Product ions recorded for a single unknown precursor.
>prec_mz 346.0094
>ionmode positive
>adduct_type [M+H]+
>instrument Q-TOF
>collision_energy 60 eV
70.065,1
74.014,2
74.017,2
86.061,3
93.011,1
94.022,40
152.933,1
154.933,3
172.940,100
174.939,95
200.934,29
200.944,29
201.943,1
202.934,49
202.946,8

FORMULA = C13H13BrFNO4
SMILES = O=C(O)CC1CN(C(=O)c2ccc(Br)c(F)c2)CCO1
NAME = 2-[4-(4-bromo-3-fluorobenzoyl)morpholin-2-yl]acetic acid
